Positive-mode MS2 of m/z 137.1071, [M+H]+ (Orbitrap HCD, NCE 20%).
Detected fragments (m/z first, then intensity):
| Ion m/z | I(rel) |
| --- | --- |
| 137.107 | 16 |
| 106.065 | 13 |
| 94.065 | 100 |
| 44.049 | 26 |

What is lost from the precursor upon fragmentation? CH5N (methylamine) to 106.065
Molecular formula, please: C8H12N2
SMILES: CNCCc1ccccn1
Record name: betahistine
In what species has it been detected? Caenorhabditis elegans
